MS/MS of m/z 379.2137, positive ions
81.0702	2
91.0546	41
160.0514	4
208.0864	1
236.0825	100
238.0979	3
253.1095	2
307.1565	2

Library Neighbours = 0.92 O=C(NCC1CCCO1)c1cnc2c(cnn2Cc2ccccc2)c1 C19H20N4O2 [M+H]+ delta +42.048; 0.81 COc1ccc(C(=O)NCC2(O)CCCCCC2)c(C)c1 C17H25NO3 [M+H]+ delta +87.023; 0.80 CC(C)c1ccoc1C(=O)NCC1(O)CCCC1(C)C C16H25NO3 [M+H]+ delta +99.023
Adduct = [M+H]+
Neutral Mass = 378.2056
Candidate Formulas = C22H26N4O2 (+2.2 ppm), C19H30ClF3N2 (+3.9 ppm), C14H31ClN8S (-4.4 ppm), C11H28F2N6O6 (+6.8 ppm); 52 CHNOPSFCl formulas within 10 ppm
Formula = C22H26N4O2
Fragments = 236.0825 C14H10N3O+, 160.0514 C8H6N3O+, 91.0546 C7H7+
Diagnostic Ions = 91.0546 = benzyl/tropylium
Smiles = CCOC1CC(CCNC(=O)c2cnc3c(cnn3Cc3ccccc3)c2)C1
Instrument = Bruker timsTOF Pro 2
Collision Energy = 40 eV
Ccs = 204.9
